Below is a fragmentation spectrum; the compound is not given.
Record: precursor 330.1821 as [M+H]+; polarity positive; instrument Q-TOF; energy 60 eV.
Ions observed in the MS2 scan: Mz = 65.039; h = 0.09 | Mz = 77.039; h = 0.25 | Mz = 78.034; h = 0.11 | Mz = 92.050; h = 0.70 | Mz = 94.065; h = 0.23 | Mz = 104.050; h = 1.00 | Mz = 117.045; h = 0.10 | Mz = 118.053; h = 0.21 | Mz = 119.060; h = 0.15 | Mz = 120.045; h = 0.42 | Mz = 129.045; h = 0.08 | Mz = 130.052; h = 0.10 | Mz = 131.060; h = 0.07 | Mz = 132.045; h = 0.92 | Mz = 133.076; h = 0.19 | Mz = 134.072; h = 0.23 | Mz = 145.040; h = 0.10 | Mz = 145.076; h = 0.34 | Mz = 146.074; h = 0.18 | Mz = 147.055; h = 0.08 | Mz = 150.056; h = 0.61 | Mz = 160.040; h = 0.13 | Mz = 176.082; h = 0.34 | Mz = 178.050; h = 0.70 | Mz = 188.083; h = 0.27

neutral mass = 329.1739
precursor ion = C18H24N3O3+
fragments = 132.045 C8H6NO+, 104.050 C7H6N+, 92.050 C6H6N+
diagnostic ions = 77.039 = phenyl
formula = C18H23N3O3
groups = amide; benzene ring
smiles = Cc1nnc(-c2cccc(NC(=O)COC3CCCC(C)C3)c2)o1
